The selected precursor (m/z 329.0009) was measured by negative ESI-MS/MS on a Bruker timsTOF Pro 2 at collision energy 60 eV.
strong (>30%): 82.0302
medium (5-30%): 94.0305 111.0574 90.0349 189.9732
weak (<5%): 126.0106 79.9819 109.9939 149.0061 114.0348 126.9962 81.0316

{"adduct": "[M-H]-", "neutral_mass": "330.0077", "candidate_formulas": "C12H17Cl2FOS2 (0.0 ppm), C20H7ClO3 (-0.6 ppm), C12H11ClN2O5S (+1.4 ppm), C11H13Cl2FO6 (+2.6 ppm), C11H8F2N4O2S2 (+7.6 ppm); 113 CHNOPSFCl formulas within 10 ppm", "formula": "C12H11ClN2O5S", "precursor_ion": "C12H10ClN2O5S-", "fragments": "189.9732 C6H5ClNO2S-, 111.0574 C5H7N2O-, 94.0305 C5H4NO-, 82.0302 C4H4NO-, 79.9819 H2NO2S-", "smiles": "Cc1cc(CNS(=O)(=O)c2cc(Cl)cc(C(=O)O)c2)no1"}
